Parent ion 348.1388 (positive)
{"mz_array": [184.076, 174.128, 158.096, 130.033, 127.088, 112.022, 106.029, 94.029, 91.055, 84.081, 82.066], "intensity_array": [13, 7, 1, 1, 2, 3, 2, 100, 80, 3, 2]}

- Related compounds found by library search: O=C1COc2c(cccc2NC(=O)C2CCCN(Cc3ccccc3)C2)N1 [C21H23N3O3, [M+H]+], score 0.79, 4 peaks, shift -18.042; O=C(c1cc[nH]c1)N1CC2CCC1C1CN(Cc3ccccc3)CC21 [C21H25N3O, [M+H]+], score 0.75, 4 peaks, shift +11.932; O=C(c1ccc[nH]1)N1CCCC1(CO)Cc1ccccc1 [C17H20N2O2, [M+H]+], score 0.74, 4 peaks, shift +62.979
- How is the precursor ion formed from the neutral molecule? [M+H]+
- Formulas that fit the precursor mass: C17H19ClFN5 (+0.6 ppm), C17H21N3O3S (+3.3 ppm), C12H21F4N3O2S (+7.1 ppm), C11H26FN3O4S2 (-9.7 ppm), C17H18FN3O4 (+9.8 ppm); 70 CHNOPSFCl formulas within 10 ppm
- Deduce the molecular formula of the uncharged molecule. C17H21N3O3S
- Assign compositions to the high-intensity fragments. 94.029 C5H4NO+, 91.055 C7H7+
- Seeing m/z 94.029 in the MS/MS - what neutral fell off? C12H18N2O2S
- Diagnostic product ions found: 91.055 = benzyl/tropylium, 84.081 = tetrahydropyridinium (piperidine type)
- Which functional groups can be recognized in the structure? amide; sulfonamide; benzene ring; piperidine
- Connectivity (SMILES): C(c1ccccc1)S(=O)(=O)N1CCC(NC(=O)c2cc[nH]c2)CC1
- Instrument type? Bruker timsTOF Pro 2
- Energy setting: 40 eV
